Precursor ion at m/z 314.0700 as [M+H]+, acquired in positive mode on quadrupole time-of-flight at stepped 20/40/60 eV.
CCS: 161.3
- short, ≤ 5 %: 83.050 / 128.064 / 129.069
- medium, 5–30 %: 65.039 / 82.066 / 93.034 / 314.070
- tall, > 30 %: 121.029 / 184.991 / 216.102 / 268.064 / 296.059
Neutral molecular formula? C13H15NO6S
Give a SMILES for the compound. CC1CN(S(=O)(=O)c2cccc3c2OCO3)CC1C(=O)O
